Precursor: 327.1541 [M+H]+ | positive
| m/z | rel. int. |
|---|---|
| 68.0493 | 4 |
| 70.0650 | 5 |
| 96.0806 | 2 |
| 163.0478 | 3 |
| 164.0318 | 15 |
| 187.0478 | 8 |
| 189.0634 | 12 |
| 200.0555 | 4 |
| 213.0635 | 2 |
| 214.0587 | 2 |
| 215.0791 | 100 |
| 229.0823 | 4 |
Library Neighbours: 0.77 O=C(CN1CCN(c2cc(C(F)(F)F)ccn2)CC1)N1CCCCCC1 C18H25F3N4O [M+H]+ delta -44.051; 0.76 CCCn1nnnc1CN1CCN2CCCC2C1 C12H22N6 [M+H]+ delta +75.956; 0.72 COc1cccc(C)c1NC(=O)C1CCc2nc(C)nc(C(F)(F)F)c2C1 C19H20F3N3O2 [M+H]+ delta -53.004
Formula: C14H17F3N6
Name: 1-[2-(1H-1,2,3-triazol-1-yl)ethyl]-4-[5-(trifluoromethyl)pyridin-2-yl]piperazine
Smiles: FC(F)(F)c1ccc(N2CCN(CCn3ccnn3)CC2)nc1
Instrument: Orbitrap ID-X
Collision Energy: NCE 60%
